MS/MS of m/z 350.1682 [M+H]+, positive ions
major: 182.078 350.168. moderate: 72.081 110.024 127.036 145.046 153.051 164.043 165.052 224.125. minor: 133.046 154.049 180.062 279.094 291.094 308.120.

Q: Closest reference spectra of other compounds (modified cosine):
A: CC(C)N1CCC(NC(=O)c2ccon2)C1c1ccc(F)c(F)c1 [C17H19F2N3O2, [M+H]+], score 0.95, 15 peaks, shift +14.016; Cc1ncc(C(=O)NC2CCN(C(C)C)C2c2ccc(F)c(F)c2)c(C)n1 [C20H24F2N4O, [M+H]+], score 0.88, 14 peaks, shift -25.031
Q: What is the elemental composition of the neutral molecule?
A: C18H21F2N3O2
Q: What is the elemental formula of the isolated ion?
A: C18H22F2N3O2+
Q: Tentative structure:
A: Cc1cc(C(=O)NC2CCN(C(C)C)C2c2ccc(F)c(F)c2)no1
Q: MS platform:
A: Bruker timsTOF Pro 2
Q: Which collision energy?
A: stepped 20/40/60 eV
Q: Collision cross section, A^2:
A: 184.0
